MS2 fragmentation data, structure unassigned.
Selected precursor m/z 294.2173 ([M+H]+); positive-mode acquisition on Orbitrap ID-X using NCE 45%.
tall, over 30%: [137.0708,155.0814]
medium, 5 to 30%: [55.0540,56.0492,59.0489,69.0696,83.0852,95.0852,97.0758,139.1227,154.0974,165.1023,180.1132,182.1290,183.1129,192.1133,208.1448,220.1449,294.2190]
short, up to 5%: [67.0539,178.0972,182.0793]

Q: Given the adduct [M+H]+, what is the neutral mass? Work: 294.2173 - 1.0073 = 293.2100 Da.
Even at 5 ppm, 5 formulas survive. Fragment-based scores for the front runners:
C16H27N3O2 -1.0 ppm, 99%
C11H28ClN7 +1.9 ppm, 76%
C9H27N9S -3.4 ppm, 33%
C9H24FN9O +4.2 ppm, 40%
C13H28FN3O3 -4.9 ppm, 17%
No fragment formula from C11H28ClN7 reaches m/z 154.0974, yet C16H27N3O2 explains it as C7H12N3O+.
Final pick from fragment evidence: C16H27N3O2, at -1.0 ppm, RDBE 5.
Annotated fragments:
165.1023 C9H13N2O+, loss of C7H15NO
154.0974 C7H12N3O+, loss of C9H16O
139.1227 C8H15N2+, loss of C8H13NO2
137.0708 C7H9N2O+, loss of C9H19NO
97.0758 C5H9N2+, loss of C11H19NO2
95.0852 C7H11+, loss of C9H17N3O2
69.0696 C5H9+, loss of C11H19N3O2
56.0492 C3H6N+, loss of C13H22N2O2
55.0540 C4H7+, loss of C12H21N3O2
Q: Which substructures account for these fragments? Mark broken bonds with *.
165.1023 *C(=O)c1cc(C(C)C)nn1CC
154.0974 *NC(=O)c1cc(C(C)C)nn1*
139.1227 *c1cc(C(C)C)nn1CC
137.0708 *C(=O)c1cc(C(C)C)nn1*
Annotation: CCn1nc(C(C)C)cc1C(=O)NC1CCOC(C)(C)C1, C16H27N3O2
